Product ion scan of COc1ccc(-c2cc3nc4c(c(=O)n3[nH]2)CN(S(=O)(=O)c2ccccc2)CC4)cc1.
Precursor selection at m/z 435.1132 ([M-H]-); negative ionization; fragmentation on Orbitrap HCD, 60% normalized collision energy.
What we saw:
# Minor [below 5%]
293.103 [C16H13N4O2-]
# Moderate [5-30%]
223.063 / 141.001 / 222.055 / 278.080
# Major [above 30% of base peak]
251.069 / 266.092 [C15H12N3O2-]
